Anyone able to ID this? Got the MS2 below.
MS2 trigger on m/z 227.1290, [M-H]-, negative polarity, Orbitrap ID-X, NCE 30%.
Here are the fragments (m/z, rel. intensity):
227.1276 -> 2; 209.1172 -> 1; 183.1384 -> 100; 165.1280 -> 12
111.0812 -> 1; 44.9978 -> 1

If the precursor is [M-H]-, then M = 227.1290 + 1.0073 = 228.1363 Da.
The 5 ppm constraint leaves C12H20O4 alone (+0.5 ppm, RDBE 3).
Main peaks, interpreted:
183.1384 C11H19O2-, loss of carbon dioxide (CO2)
165.1280 C11H17O-, loss of CH2O3
These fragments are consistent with Traumatic acid, C12H20O4 (O=C(O)C=CCCCCCCCCC(=O)O).
